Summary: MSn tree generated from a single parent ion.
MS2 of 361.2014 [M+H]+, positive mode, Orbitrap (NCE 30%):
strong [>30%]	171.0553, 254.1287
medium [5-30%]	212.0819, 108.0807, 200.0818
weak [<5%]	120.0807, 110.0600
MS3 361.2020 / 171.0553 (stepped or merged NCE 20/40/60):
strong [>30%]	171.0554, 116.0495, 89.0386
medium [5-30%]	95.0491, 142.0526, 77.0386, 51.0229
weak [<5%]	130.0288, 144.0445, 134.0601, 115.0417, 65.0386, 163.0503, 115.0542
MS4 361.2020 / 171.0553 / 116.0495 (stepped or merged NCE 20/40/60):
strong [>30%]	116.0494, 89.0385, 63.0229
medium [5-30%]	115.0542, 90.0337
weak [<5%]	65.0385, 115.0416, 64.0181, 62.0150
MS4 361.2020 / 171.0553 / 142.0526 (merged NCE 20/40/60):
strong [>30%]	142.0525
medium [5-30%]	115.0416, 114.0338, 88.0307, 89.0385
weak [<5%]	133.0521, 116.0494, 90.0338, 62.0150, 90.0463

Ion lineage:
C22H25N4O+, minus C12H18N2 gives C10H7N2O+, minus C2HNO gives C8H6N+
C22H25N4O+, minus C12H18N2 gives C10H7N2O+, minus CHO gives C9H6N2+
FORMULA: C22H24N4O
SMILES: CN(c1ccccc1)C1CCN(C(=O)c2ccnn2-c2ccccc2)CC1
